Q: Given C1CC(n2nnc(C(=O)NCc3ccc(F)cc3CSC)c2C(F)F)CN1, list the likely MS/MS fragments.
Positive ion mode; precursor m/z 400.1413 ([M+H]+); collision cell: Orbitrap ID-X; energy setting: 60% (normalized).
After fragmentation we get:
major: 123.0602 [C8H8F+]
moderate: 70.0649 [C4H8N+], 82.0648
minor: 56.0493 [C3H6N+], 68.0492 [C4H6N+], 80.0492, 103.0540 [C8H7+], 112.0555, 124.0555 [C7H7FN+], 130.0460, 139.0664, 169.0482 [C9H10FS+]
